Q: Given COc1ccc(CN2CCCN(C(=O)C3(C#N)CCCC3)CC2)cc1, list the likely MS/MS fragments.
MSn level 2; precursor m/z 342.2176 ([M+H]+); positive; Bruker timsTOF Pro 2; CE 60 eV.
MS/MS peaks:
77.0390 16 C6H5+
78.0467 11 C6H6+
91.0549 13 C7H7+
106.0421 4
121.0658 100 C8H9O+
Ion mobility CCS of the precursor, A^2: 183.4
